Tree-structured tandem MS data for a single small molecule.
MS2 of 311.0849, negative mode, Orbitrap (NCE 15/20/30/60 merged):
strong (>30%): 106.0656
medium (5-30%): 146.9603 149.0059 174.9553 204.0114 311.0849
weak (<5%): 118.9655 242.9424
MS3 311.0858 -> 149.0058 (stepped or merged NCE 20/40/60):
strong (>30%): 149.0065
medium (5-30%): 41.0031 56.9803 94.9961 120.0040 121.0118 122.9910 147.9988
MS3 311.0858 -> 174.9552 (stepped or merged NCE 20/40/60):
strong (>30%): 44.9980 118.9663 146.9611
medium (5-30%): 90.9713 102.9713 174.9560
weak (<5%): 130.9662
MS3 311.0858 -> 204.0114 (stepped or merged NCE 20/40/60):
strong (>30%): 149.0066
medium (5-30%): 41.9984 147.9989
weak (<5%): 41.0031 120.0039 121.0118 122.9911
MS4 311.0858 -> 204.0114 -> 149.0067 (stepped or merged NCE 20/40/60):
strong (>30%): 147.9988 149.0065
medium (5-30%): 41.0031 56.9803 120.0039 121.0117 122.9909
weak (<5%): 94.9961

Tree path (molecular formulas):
C17H15N2O2S- -(C9H10N2O)-> C8H5OS-
C17H15N2O2S- -(C7H9N)-> C10H6NO2S- -(C2HNO)-> C8H5OS-
Adduct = [M-H]-
Formula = C17H16N2O2S
Smiles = Cc1ccccc1NC(=O)NCc1cc(-c2ccoc2)cs1
